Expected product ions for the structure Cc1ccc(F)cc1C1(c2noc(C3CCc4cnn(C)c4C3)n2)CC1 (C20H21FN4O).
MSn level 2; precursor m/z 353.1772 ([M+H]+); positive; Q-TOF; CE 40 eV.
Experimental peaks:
| peak_mz | RA |
| :-: | :-: |
| 94.065 | 7 |
| 108.081 | 3 |
| 109.045 | 6 |
| 133.077 | 4 |
| 135.092 | 100 |
| 149.077 | 5 |
| 163.087 | 3 |
| 191.099 | 4 |
CCS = 174.7
